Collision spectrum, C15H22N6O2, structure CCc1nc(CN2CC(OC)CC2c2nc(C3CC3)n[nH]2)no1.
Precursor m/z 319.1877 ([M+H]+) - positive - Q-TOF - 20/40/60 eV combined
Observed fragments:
Large:
221.141
Medium:
86.061 122.072 136.088 160.088 189.114 210.124 319.189
Small:
80.050 95.061 110.072 112.076
